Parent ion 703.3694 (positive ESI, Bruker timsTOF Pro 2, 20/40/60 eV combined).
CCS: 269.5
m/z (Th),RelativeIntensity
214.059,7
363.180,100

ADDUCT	[2M+Na]+
FORMULA	C19H24N4O2
SMILES	CC(C)N(Cc1ccccc1)C(=O)NCCNC(=O)c1cccnc1
